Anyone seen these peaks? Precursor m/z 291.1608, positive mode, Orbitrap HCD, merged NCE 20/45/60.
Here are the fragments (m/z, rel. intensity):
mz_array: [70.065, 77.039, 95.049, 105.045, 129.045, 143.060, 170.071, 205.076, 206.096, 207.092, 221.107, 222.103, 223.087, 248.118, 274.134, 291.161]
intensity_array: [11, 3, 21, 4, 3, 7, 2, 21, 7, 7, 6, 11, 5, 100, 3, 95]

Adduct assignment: [M+H]+
Exact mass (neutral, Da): 290.1531
Deduce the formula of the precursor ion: C18H19N4+
Assign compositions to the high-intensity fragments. 248.118 C16H14N3+; 222.103 C14H12N3+; 205.076 C14H9N2+
Give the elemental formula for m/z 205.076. C14H9N2+
Hallmark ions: 77.039 = phenyl
Molecular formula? C18H18N4
Note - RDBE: 12
Which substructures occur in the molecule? secondary amine; benzene ring; piperazine; pyrimidine
Write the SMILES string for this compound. c1ccc(-c2nc(N3CCNCC3)nc3ccccc23)cc1
